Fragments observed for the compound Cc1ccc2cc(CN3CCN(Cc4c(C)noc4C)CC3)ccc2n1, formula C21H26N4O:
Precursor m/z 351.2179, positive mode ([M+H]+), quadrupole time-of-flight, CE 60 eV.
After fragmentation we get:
mass/charge	RA
115.0542	7.3
141.0575	3.6
142.0648	10.7
143.0712	9.8
144.0806	17.5
156.0811	46.5
157.0889	100.0
158.0960	56.3
Ion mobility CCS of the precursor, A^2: 193.9
